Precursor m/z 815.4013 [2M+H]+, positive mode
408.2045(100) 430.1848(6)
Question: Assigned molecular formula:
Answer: C22H25N5O3
Question: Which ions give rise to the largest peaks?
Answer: 408.2045 C22H26N5O3+
Question: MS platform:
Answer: Bruker timsTOF Pro 2
Question: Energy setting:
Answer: 20 eV
Question: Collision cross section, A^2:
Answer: 283.5
